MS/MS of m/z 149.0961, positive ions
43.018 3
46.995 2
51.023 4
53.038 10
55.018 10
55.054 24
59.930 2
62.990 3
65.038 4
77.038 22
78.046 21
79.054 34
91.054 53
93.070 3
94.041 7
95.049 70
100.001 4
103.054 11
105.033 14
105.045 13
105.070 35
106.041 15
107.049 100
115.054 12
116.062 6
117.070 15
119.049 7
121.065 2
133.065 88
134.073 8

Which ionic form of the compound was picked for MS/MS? [M+H]+
Mass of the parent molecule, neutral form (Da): 148.0888
What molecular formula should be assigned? C10H12O
Which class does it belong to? Hydrocarbon derivatives > Tropones
Write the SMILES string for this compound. c1ccc(C(C)C)ccc1=O
Name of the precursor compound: Nezukone
Organism(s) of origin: Etlingera elatior, Alpinia zerumbet
Instrument: Orbitrap ID-X
Which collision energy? 60% (normalized)
